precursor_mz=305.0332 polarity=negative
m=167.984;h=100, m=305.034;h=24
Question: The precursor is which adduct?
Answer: [M-H]-
Question: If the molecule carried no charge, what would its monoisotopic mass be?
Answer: 306.0398
Question: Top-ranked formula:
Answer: C10H9F3N4O2S
Question: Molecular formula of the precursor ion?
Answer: C10H8F3N4O2S-
Question: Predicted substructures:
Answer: urea; furan; trifluoromethyl
Question: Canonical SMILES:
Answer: CC(NC(=O)Nc1nnc(C(F)(F)F)s1)c1ccco1
Question: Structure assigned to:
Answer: 1-[1-(furan-2-yl)ethyl]-3-[5-(trifluoromethyl)-1,3,4-thiadiazol-2-yl]urea
Question: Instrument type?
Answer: Bruker timsTOF Pro 2
Question: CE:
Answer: 20 eV
Question: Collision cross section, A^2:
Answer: 163.8
